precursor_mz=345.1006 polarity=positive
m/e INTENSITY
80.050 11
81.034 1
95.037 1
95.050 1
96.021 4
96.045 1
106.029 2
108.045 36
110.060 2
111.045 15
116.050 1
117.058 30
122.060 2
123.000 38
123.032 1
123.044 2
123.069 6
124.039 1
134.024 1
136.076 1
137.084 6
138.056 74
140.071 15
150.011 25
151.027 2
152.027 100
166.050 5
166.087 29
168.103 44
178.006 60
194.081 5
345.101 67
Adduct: [M+H]+
Neutral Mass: 344.0928
Formula: C18H17ClN2O3
Fragments: 178.006 C9H5ClNO+; 168.103 C9H14NO2+; 166.087 C9H12NO2+; 152.027 C8H7ClN+; 150.011 C8H5ClN+; 138.056 C7H8NO2+; 117.058 C8H7N+; 108.045 C6H6NO+
Smiles: C(=O)(Nc1ccc(OCC)c(OC)c1)c1cc2ccc(Cl)cc2[nH]1
Instrument: Bruker timsTOF Pro 2
Collision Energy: 20/40/60 eV combined
Ccs: 188.4
